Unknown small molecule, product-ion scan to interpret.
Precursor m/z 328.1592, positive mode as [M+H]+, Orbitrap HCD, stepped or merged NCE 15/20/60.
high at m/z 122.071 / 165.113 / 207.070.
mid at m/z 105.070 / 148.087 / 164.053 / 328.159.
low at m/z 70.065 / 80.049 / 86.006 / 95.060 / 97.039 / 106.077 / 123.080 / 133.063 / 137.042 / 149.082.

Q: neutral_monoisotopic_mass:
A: 327.1518
Q: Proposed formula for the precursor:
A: C17H22N5S+
Q: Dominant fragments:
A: 207.070 C9H11N4S+, 165.113 C8H13N4+, 164.053 C9H10NS+, 148.087 C8H10N3+, 122.071 C6H8N3+
Q: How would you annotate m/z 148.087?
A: C8H10N3+
Q: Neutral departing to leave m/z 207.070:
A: C8H11N
Q: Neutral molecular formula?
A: C17H21N5S
Q: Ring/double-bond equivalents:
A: 10
Q: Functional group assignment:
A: aniline nitrogen; benzene ring; piperazine; pyrimidine
Q: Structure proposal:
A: Cc1cc(C)cc(NC(=S)N2CCN(c3ncccn3)CC2)c1
